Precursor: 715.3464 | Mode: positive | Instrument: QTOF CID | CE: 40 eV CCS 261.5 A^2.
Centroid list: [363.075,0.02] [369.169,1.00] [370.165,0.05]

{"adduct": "[2M+Na]+", "formula": "C21H22N4O"}
